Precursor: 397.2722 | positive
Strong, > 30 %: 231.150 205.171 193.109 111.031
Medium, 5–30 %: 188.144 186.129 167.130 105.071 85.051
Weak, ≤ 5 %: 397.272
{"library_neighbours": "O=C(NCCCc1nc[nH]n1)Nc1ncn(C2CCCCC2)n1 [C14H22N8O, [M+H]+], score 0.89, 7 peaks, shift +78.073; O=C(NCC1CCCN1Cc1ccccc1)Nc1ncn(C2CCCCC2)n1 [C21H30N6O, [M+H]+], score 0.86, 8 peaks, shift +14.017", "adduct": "[M+H]+", "candidate_formulas": "C16H34F2N6O3 (-2.8 ppm), C22H32N6O (+2.9 ppm), C22H40N2S2 (+4.1 ppm), C23H37FO4 (-6.7 ppm); 38 CHNOPSFCl formulas within 10 ppm", "formula": "C22H32N6O", "fragments": "205.171 C13H21N2+, 193.109 C9H13N4O+, 111.031 C3H3N4O+", "smiles": "O=C(NCC1CCN(CCc2ccccc2)C1)Nc1ncn(C2CCCCC2)n1", "instrument": "Bruker timsTOF Pro 2", "collision_energy": "40 eV", "ccs": "206.3"}
